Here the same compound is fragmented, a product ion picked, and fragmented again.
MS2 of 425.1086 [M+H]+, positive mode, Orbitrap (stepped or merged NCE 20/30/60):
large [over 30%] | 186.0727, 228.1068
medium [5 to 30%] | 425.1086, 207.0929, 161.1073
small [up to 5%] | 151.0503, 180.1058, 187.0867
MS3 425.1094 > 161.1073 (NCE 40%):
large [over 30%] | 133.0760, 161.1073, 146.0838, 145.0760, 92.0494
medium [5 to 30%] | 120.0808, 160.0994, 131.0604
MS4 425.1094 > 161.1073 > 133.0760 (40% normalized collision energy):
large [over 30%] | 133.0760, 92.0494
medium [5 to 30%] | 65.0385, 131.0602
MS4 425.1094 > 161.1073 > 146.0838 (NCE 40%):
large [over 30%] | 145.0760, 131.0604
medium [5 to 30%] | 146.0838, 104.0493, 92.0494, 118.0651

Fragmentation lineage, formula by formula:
C18H19F2N4O4S+ -(C8H6F2N2O4S)-> C10H13N2+ -(C2H4)-> C8H9N2+
C18H19F2N4O4S+ -(C8H6F2N2O4S)-> C10H13N2+ -(CH3)-> C9H10N2+
Question: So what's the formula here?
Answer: C18H18F2N4O4S
Question: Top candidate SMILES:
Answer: O=c1[nH]c2ccc(S(=O)(=O)N3CCN(c4ccccc4OC(F)F)CC3)cc2[nH]1
